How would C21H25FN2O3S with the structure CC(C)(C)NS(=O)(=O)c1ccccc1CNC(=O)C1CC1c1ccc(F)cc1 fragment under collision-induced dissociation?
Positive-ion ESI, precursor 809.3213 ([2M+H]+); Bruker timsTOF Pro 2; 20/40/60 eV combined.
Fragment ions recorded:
medium (5-30%): m/z 187.0543 332.0752 170.0278
strong (above 30% of base peak): m/z 349.1015
CCS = 282.8
